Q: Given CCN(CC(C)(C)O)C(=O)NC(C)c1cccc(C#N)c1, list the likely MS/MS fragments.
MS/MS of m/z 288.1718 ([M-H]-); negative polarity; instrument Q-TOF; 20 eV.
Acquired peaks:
288.1719 489
230.1302 476
171.0560 999
102.0352 294
100.0769 27
Ion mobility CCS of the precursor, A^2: 173.0
